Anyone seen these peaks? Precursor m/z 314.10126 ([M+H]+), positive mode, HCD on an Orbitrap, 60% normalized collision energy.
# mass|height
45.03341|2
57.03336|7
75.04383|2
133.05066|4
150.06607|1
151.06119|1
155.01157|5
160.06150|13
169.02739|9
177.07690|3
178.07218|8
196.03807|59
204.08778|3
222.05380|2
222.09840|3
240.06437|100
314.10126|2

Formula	C12H16ClN5O3
Fragments	240.06437 C9H11ClN5O+; 196.03807 C7H7ClN5+; 178.07218 C7H8N5O+; 169.02739 C6H6ClN4+; 160.06150 C7H6N5+; 155.01157 C5H4ClN4+; 133.05066 C6H5N4+; 57.03336 C3H5O+
Smiles	OCC(O)Cn1cnc(Cl)c2nc(N3CCOCC3)nc1-2
